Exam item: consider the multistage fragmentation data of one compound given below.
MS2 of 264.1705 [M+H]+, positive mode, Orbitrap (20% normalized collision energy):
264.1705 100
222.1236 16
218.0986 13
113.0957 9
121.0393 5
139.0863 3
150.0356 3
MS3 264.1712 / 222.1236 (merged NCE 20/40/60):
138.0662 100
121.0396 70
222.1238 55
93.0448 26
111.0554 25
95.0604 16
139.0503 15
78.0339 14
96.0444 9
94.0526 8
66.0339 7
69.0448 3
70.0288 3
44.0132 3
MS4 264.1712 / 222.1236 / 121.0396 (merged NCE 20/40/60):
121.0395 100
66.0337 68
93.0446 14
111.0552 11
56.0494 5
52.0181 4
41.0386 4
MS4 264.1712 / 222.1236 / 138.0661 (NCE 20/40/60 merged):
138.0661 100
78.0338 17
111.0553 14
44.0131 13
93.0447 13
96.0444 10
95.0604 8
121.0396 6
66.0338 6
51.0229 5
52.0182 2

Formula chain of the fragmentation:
C14H22N3O2+, minus C3H6 gives C11H16N3O2+, minus C5H11NO gives C6H5N2O+
C14H22N3O2+, minus C3H6 gives C11H16N3O2+, minus C5H8O gives C6H8N3O+
Question: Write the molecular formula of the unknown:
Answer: C14H21N3O2
Question: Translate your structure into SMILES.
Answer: CC(C)Nc1ccc(C(=O)NC2(C)CCOC2)cn1
